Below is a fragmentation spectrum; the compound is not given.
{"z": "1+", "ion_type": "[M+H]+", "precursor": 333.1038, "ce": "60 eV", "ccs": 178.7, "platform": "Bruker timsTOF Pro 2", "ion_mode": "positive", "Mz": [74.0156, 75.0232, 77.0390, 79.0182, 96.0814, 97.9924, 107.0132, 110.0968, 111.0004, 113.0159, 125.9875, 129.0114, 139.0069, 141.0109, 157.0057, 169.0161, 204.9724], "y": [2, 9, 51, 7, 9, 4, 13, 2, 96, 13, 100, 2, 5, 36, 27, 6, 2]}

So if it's [M+H]+, the molecule itself is 333.1038 - 1.0073 = 332.0965 Da.
Accurate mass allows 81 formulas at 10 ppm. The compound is C14H21ClN2O3S (+1.2 ppm, 5 rings plus double bonds).
Reading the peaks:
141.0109 C7H6ClO+, loss of C7H16N2O2S
113.0159 C6H6Cl+, loss of C8H16N2O3S
96.0814 C6H10N+, loss of C8H12ClNO3S
77.0390 C6H5+, loss of C8H17ClN2O3S; phenyl
75.0232 C6H3+, loss of C8H19ClN2O3S
The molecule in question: 1-[1-(3-chloro-4-methoxybenzenesulfonyl)piperidin-3-yl]ethan-1-amine (C14H21ClN2O3S), SMILES S(=O)(=O)(c1ccc(OC)c(Cl)c1)N1CCCC(C(C)N)C1.
